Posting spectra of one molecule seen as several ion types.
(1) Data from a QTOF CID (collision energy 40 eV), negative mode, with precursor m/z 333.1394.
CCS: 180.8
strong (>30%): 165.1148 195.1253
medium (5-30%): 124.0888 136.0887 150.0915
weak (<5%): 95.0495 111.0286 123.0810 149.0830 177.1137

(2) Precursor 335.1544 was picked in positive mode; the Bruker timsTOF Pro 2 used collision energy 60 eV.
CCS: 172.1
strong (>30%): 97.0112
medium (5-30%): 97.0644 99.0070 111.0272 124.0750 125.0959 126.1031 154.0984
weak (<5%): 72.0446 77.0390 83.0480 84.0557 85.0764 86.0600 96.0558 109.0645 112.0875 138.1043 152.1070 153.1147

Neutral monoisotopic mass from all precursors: 334.1467 from 333.1394 as [M-H]-; 334.1471 from 335.1544 as [M+H]+.
{"formula": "C16H22N4O2S", "fragments": "from the [M-H]- precursor, 195.1253 C9H15N4O-, 177.1137 C9H13N4-, 165.1148 C8H13N4-, 136.0887 C7H10N3-, 124.0888 C6H10N3-", "smiles": "CCCc1n[nH]c(C2CN(C(=O)CCc3ccsc3)CCO2)n1"}
